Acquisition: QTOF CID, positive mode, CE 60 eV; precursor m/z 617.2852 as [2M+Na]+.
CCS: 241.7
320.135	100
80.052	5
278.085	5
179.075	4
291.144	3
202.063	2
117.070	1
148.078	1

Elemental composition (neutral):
C17H19N3O2
Groups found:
amide; benzene ring
Proper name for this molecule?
N-(oxolan-3-yl)-N-(2-phenylethyl)pyrazine-2-carboxamide
Any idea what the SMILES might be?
O=C(c1cnccn1)N(CCc1ccccc1)C1CCOC1
